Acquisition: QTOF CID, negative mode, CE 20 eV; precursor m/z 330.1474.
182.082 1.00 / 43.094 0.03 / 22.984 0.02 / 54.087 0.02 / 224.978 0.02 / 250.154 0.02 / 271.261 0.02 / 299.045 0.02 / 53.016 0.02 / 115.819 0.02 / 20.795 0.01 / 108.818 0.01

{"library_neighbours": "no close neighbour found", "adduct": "[M-H]-", "neutral_mass": "331.1532", "candidate_formulas": "C15H26FN3S2 (-1.6 ppm), C17H21N3O4 (+4.4 ppm), C14H25N3O4S (-5.7 ppm), C13H25F3NO3P (+6.8 ppm), C11H22N7O3P (+7.6 ppm); 44 CHNOPSFCl formulas within 10 ppm", "formula": "C17H21N3O4", "precursor_ion": "C17H20N3O4-", "smiles": "Cc1nc2cc(NC(=O)CCC(=O)NCC3CCCO3)ccc2o1"}
